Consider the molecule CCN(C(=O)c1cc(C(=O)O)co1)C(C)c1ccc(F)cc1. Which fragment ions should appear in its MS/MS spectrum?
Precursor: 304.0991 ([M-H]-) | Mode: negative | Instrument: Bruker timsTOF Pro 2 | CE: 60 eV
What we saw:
+++ (over 30%): m/z 95.0296
++ (5 to 30%): m/z 160.0579,202.0668
Collision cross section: 196.2
